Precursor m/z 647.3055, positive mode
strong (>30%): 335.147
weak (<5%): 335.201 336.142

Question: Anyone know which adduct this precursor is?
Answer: [2M+Na]+
Question: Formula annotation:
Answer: C17H20N4O2
Question: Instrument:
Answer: Bruker timsTOF Pro 2
Question: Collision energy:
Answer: 40 eV
Question: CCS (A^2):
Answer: 239.6
